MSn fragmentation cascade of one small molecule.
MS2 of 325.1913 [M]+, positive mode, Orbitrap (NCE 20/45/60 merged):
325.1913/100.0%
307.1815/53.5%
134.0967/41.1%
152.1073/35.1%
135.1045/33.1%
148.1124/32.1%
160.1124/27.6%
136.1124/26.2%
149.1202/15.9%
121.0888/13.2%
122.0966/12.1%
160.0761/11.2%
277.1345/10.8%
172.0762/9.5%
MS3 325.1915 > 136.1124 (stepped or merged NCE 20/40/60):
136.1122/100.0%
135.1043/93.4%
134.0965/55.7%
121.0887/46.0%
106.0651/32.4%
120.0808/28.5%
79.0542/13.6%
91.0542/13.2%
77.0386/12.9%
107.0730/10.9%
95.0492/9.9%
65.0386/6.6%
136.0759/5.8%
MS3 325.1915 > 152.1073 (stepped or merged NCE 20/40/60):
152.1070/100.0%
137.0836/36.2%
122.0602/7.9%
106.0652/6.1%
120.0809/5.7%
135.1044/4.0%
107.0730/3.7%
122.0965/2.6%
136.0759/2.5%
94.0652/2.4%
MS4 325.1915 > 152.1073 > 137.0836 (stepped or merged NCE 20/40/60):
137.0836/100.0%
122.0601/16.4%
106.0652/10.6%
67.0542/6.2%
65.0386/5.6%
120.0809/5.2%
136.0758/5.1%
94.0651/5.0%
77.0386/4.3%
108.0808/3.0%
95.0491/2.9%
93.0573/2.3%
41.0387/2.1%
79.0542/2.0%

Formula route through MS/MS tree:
C20H25N2O2+ -(C11H11NO2)-> C9H14N+
C20H25N2O2+ -(C11H11NO)-> C9H14NO+ -(CH3)-> C8H11NO+
FORMULA: C20H25N2O2+
SMILES: CC=C1C[N+]2(C)C3CC1C(CO)C2Cc1c3[nH]c2ccc(O)cc12
NAME: Spegatrine
